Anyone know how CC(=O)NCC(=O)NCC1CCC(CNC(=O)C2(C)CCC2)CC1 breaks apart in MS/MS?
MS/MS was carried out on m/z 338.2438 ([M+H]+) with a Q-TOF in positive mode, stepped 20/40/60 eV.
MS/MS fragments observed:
idx	m/z	интенсивность
1	69.0700	261
2	109.1014	111
3	143.1549	97
4	222.1860	170
5	239.2125	1000
6	296.2342	358
7	338.2445	291
CCS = 179.5
